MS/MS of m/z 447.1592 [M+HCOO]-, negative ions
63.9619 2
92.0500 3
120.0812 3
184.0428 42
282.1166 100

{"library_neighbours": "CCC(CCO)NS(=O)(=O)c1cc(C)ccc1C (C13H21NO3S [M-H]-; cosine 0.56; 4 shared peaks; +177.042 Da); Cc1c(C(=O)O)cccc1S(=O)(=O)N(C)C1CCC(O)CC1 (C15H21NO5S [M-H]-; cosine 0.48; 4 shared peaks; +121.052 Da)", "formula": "C21H26N2O4S", "fragments": "282.1166 C14H20NO3S-; 92.0500 C6H6N-", "rdbe": "10", "smiles": "Cc1ccc(C)c(S(=O)(=O)NC2CCCC(OC(=O)Nc3ccccc3)C2)c1", "instrument": "Orbitrap ID-X", "collision_energy": "merged NCE 15/20/60"}
